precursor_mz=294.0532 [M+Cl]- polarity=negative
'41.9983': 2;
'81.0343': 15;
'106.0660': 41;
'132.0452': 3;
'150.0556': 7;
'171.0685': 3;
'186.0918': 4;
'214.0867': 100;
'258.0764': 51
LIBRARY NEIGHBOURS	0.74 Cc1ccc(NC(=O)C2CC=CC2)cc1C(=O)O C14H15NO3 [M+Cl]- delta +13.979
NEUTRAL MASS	259.0845
FORMULA	C14H13NO4
NEUTRAL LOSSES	ClH (hydrogen chloride) to 258.0764
DIAGNOSTIC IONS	41.9983 = cyanate
SMILES	Cc1cc(NC(=O)c2ccoc2C)ccc1C(=O)O
NAME	2-methyl-4-(2-methylfuran-3-amido)benzoic acid
INSTRUMENT	Orbitrap ID-X, MSn scans merged into one pseudo-MS2
COLLISION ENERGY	merged NCE 15/20/40/60
